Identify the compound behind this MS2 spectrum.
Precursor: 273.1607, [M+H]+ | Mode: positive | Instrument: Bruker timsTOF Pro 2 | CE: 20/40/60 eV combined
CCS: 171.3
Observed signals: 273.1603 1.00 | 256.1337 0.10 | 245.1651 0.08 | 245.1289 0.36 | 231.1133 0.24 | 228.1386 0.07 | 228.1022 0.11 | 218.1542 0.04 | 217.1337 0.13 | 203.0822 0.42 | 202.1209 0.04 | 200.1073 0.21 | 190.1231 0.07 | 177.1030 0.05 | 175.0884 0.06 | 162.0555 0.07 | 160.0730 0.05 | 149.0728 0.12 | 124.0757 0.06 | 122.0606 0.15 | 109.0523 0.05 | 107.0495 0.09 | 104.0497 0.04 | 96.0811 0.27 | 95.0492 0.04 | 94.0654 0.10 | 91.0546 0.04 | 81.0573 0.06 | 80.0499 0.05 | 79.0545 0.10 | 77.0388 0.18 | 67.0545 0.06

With [M+H]+ as the ion type, we get M = 273.1607 - 1.0073 = 272.1534.
15 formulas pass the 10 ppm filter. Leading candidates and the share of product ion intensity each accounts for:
C13H21FN2O3 -0.7 ppm, 63%
C9H20N8S +1.0 ppm, 68%
C16H20N2O2 +3.5 ppm, 92%
C11H21ClN6 +6.6 ppm, 88%
C9H17FN8O +9.1 ppm, 80%
Evidence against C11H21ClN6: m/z 245.1651 is matched only by C15H21N2O+ from C16H20N2O2.
The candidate C16H20N2O2 wins on explained fragment intensity; error +3.5 ppm, RDBE 8.
Formulas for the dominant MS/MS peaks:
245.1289 C14H17N2O2+, loss of ethylene (C2H4)
231.1133 C13H15N2O2+, loss of C3H6
228.1022 C14H14NO2+, loss of C2H7N
217.1337 C13H17N2O+, loss of C3H4O
203.0822 C11H11N2O2+, loss of C5H10
200.1073 C13H14NO+, loss of C3H7NO
122.0606 C7H8NO+, loss of C9H13NO
96.0811 C6H10N+, loss of C10H11NO2
77.0388 C6H5+, loss of C10H16N2O2; phenyl
Substructures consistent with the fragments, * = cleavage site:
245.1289 *Oc1cc(NC(=O)C2(C#N)CCCC2)ccc1C
200.1073 *c1cc(NC(=O)C2(*)CCCC2)ccc1C
122.0606 *C(=O)C1(C#N)CCCC1
96.0811 *C1(C#N)CCCC1
The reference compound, c1(OCC)cc(NC(=O)C2(C#N)CCCC2)ccc1C, has the formula C16H20N2O2.
